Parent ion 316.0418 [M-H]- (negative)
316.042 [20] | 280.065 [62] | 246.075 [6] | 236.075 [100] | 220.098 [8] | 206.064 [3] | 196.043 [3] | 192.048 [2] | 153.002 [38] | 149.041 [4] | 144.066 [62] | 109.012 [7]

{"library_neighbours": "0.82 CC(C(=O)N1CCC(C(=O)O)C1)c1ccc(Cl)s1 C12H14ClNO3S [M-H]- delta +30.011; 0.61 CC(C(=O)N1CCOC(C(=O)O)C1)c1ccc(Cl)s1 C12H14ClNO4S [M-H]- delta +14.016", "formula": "C13H16ClNO4S", "fragments": "280.065 C13H14NO4S-; 236.075 C12H14NO2S-; 144.066 C6H10NO3-; 109.012 C6H5S-", "neutral_losses": "ClH (hydrogen chloride) to 280.065", "smiles": "CC(C(=O)N1CCOC(CC(=O)O)C1)c1ccc(Cl)s1", "instrument": "Bruker timsTOF Pro 2", "collision_energy": "20 eV", "ccs": "171.9"}
